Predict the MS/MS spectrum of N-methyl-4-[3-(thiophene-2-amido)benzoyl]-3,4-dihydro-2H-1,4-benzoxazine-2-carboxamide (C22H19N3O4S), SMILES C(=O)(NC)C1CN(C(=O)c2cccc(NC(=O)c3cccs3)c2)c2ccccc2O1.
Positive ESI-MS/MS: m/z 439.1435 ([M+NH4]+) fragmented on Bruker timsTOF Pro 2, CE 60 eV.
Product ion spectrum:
s over 30%:
110.990
m 5 to 30%:
112.985,115.055,121.034,147.026,149.024,169.053,169.057,174.032,174.036,184.016,184.020,201.028,202.037,230.023,230.027
w up to 5%:
121.027,142.062,170.064,232.022
